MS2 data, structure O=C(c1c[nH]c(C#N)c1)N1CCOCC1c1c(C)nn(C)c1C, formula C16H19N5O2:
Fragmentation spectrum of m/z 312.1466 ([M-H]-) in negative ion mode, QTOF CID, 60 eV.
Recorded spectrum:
strong (>30%): 90.023 [C5H2N2-] 116.026 [C6H2N3-] 91.030 [C5H3N2-]
medium (5-30%): 130.042 [C7H4N3-] 118.017 136.064 160.051 [C8H6N3O-] 104.038 [C6H4N2-] 119.025 [C6H3N2O-]
weak (<5%): 172.052 [C9H6N3O-] 146.036 [C7H4N3O-] 89.014 [C5HN2-] 109.077 [C6H9N2-]
